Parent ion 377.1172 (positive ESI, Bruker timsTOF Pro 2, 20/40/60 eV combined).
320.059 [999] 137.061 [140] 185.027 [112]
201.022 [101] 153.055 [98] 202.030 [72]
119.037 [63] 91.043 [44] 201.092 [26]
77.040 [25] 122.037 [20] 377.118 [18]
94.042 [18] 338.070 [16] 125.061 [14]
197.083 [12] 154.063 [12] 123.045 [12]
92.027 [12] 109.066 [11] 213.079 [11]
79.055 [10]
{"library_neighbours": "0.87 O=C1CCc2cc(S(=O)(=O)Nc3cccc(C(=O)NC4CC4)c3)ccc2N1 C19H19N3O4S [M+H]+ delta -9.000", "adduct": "[M+H]+", "formula": "C18H20N2O5S", "precursor_ion": "C18H21N2O5S+", "fragments": "320.059 C15H14NO5S+; 185.027 C8H9O3S+; 137.061 C8H9O2+", "diagnostic_ions": "77.040 = phenyl", "smiles": "COc1ccc(S(=O)(=O)Nc2cccc(C(=O)NC3CC3)c2)cc1OC"}
